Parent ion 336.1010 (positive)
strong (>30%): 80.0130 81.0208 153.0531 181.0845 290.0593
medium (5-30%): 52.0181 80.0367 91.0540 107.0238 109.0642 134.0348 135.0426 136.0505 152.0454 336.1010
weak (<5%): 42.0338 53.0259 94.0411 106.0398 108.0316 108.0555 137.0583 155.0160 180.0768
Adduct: [M+H]+
Formula: C15H17N3O4S
Precursor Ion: C15H18N3O4S+
Fragments: 290.0593 C13H12N3O3S+, 181.0845 C8H11N3O2+, 153.0531 C6H7N3O2+, 135.0426 C6H5N3O+, 107.0238 C5H3N2O+
Smiles: CCOC(=O)c1cnn2c1N(S(=O)(=O)c1cccc(C)c1)CC2
Instrument: Orbitrap ID-X, MSn scans merged into one pseudo-MS2
Collision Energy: merged NCE 20/30/40/60
